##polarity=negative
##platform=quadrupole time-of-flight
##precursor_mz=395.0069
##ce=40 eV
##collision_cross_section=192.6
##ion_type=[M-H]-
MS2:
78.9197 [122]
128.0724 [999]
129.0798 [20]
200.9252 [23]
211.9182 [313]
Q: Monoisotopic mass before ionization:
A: 396.0143
Q: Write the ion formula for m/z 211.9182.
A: C7H3BrNS-
Q: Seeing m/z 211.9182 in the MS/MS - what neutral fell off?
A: C9H13NO3
Q: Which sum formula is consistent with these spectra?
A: C16H17BrN2O3S
Q: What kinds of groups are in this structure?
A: carboxylic acid, amide, benzene ring, piperidine, thiazole, aryl bromide
Q: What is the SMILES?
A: O=C(O)C1CCN(C(=O)CCc2nc3cc(Br)ccc3s2)CC1
Q: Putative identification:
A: 1-[3-(5-bromo-1,3-benzothiazol-2-yl)propanoyl]piperidine-4-carboxylic acid
